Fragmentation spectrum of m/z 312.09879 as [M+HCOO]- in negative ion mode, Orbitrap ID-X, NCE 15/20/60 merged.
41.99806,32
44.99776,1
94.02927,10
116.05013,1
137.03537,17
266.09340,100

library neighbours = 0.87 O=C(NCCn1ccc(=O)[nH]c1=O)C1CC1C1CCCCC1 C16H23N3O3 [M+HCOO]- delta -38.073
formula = C15H13N3O2
neutral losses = CH2O2 (formic acid from the adduct) to 266.09340
diagnostic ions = 41.99806 = cyanate
groups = amide; benzene ring; pyridine; indole
smiles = O=C(NCc1cc2ccccc2[nH]1)c1cc[nH]c(=O)c1
